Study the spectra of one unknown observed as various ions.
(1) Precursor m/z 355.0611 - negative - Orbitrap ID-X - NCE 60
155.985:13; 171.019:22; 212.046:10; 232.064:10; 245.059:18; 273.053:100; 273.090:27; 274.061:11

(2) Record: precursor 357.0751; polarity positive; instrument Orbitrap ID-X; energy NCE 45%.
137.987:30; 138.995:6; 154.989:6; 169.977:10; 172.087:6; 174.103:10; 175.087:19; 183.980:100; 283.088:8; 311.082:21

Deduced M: 356.0684 from 355.0611 as [M-H]-, 356.0678 from 357.0751 as [M+H]+.
1. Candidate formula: C17H13ClN4O3
2. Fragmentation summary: from the [M-H]- precursor, 273.090 C17H11N3O-
3. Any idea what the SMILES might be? c1(C(=O)Nc2cc(C)nn2-c2ccccc2)cc([N+](=O)[O-])ccc1Cl
